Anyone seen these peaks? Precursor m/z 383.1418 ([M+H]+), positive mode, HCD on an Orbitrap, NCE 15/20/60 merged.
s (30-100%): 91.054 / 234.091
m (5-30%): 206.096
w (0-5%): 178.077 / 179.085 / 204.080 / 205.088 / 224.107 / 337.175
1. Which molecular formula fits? C21H22N2O3S
2. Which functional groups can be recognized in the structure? carboxylic acid; amide; thioether; benzene ring; indole
3. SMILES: CSCCC(NC(=O)c1ccc2ccn(Cc3ccccc3)c2c1)C(=O)O
